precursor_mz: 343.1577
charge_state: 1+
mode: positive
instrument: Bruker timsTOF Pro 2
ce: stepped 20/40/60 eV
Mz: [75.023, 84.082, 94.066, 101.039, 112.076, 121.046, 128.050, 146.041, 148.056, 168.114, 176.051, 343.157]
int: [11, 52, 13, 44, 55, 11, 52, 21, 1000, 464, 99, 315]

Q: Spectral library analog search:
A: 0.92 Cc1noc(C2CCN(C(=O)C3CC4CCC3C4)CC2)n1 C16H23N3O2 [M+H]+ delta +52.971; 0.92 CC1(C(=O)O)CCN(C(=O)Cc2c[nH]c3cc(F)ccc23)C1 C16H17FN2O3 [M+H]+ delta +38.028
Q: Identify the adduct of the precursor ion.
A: [M+H]+
Q: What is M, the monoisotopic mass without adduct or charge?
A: 342.1492
Q: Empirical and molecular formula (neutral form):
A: C18H19FN4O2
Q: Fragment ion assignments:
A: 176.051 C10H7FNO+; 168.114 C8H14N3O+; 148.056 C9H7FN+; 128.050 C9H6N+; 112.076 C6H10NO+; 84.082 C5H10N+
Q: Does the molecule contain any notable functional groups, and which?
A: amide, benzene ring, indole, piperidine, aryl fluoride
Q: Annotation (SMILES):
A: Cc1noc(C2CCN(C(=O)Cc3c[nH]c4cc(F)ccc34)CC2)n1
Q: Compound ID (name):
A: 2-(6-fluoro-1H-indol-3-yl)-1-[4-(3-methyl-1,2,4-oxadiazol-5-yl)piperidin-1-yl]ethan-1-one
